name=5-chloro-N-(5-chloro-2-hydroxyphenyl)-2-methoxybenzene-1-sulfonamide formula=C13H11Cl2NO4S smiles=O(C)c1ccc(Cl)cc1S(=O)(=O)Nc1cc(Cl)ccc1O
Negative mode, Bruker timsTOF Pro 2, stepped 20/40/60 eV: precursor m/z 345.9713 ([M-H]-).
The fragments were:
DOMINANT, > 30 %: m/z 204.973 [C7H6ClO3S-], 111.001 [C6H4Cl-]
INTERMEDIATE, 5–30 %: m/z 141.011 [C7H6ClO-], 345.971 [C13H10Cl2NO4S-]
CCS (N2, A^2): 167.4
